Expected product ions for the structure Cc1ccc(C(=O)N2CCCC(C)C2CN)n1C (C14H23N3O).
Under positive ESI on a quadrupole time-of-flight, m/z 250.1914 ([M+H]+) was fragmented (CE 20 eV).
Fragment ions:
mass/charge RA
96.082 3
112.113 4
122.061 51
155.119 100
233.166 19
250.192 58
